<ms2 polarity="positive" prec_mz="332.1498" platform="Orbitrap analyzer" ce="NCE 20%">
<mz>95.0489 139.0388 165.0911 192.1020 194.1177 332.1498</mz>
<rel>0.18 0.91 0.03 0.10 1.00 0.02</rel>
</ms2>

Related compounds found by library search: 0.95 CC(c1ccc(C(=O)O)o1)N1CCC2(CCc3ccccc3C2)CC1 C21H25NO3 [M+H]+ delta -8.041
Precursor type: [M+H]+
Assigned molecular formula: C18H21NO5
Determine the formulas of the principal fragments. 194.1177 C11H16NO2+; 192.1020 C11H14NO2+; 139.0388 C7H7O3+; 95.0489 C6H7O+
Connectivity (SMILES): COc1cc2c(cc1OC)CN(C(C)c1ccc(C(=O)O)o1)CC2
